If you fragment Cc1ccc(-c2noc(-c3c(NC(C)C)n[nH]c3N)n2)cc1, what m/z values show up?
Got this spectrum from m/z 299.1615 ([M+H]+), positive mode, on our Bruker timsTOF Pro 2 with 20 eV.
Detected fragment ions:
125.0463 (3), 149.0826 (5), 167.0934 (22), 240.0883 (17), 257.1148 (100), 299.1619 (56)
CCS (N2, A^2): 177.6
